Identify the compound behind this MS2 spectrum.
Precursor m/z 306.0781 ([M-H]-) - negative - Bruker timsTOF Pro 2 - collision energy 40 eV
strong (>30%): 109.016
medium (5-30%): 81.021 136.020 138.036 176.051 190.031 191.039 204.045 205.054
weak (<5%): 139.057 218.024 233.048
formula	C15H14FNO5
name	5-{[(4-ethoxy-3-fluorophenyl)methyl]carbamoyl}furan-2-carboxylic acid
smiles	CCOc1ccc(CNC(=O)c2ccc(C(=O)O)o2)cc1F
